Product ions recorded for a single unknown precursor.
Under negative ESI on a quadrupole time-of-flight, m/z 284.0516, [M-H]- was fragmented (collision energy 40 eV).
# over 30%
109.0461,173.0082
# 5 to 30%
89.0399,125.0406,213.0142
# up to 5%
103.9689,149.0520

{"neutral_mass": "285.0583", "precursor_ion": "C11H11FN3O3S-", "fragments": "173.0082 C7H6FO2S-; 109.0461 C7H6F-; 89.0399 C7H5-", "formula": "C11H12FN3O3S", "rdbe": "7", "groups": "sulfonamide, benzene ring, aryl fluoride", "smiles": "CCc1nc(NS(=O)(=O)c2cc(C)cc(F)c2)no1"}
